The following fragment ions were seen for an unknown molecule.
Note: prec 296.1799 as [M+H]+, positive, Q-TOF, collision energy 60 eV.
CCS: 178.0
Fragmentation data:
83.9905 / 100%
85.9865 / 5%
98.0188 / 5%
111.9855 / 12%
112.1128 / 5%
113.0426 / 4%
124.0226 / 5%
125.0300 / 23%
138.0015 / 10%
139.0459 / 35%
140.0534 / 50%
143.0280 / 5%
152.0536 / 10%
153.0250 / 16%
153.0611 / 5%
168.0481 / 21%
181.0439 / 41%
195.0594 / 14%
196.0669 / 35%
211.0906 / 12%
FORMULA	C15H25N3OS
SMILES	CC(C)(C)c1ncc(C(=O)NCCN2CCCCC2)s1
NAME	2-tert-butyl-N-[2-(piperidin-1-yl)ethyl]-1,3-thiazole-5-carboxamide
